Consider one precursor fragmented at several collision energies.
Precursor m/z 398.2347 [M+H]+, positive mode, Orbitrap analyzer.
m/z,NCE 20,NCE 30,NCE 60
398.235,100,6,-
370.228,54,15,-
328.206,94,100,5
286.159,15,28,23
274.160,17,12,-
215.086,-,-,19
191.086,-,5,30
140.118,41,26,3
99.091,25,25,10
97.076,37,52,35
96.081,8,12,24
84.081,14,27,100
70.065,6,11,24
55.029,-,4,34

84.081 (C5H10N+) becomes the base peak at high energy, while 398.235 (C25H28N5+) holds that role at low energy.
fragments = 328.206 C24H26N+, 286.159 C21H20N+, 274.160 C20H20N+, 215.086 C17H11+, 191.086 C15H11+, 96.081 C6H10N+, 84.081 C5H10N+, 70.065 C4H8N+
formula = C25H27N5
smiles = C1=Cc2ccccc2C(=C2CCN(CCCCc3nn[nH]n3)CC2)c2ccccc21
name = AT-56
